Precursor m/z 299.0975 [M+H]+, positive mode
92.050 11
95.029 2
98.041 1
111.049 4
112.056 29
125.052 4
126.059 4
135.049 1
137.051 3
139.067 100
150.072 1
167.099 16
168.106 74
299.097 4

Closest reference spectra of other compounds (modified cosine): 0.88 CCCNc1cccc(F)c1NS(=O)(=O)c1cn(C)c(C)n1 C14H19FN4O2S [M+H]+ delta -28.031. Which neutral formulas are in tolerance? C13H21Cl2FO2 (-0.1 ppm), C12H15FN4O2S (+0.8 ppm), C11H17ClF2N2O3 (+2.2 ppm), C9H16F2N4O3S (-3.0 ppm), C12H18N4OS2 (-6.6 ppm); 46 CHNOPSFCl formulas within 10 ppm. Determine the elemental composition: C12H15FN4O2S. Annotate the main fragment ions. 168.106 C9H13FN2+, 139.067 C7H8FN2+, 112.056 C6H7FN+. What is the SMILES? CCCNc1cccc(F)c1NS(=O)(=O)c1c[nH]cn1. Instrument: Bruker timsTOF Pro 2. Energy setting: 20/40/60 eV combined. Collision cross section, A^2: 161.0.
